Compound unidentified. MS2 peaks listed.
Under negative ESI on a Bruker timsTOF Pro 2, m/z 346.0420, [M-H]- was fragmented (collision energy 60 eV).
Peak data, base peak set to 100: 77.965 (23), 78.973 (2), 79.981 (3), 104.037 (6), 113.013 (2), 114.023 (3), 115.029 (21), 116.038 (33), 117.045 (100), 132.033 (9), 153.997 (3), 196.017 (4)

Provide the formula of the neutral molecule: C16H14ClN3O2S
In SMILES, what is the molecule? N#Cc1cc(S(N)(=O)=O)ccc1NC1CCc2cc(Cl)ccc21
